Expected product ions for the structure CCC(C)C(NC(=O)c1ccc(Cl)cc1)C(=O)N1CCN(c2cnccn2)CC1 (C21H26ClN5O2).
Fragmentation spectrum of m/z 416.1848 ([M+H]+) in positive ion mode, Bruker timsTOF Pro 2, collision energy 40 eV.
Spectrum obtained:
|peak_mz|Rel. Int.|annotation|
|:---|:---|:---|
|111.000|36|C6H4Cl+|
|122.072|331|C6H8N3+|
|138.995|1000|C7H4ClO+|
|165.114|622|C8H13N4+|
|224.084|258|C12H15ClNO+|
